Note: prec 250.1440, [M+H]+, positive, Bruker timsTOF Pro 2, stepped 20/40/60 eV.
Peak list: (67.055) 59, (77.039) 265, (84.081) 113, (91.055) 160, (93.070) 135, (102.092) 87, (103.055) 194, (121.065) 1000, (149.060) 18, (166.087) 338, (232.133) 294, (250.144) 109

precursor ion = C14H20NO3+
fragments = 232.133 C14H18NO2+, 166.087 C9H12NO2+, 121.065 C8H9O+, 103.055 C8H7+, 77.039 C6H5+
diagnostic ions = 91.055 = benzyl/tropylium; 77.039 = phenyl
formula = C14H19NO3
rdbe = 6
smiles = CC(C(=O)NC1CCC(O)C1)c1cccc(O)c1
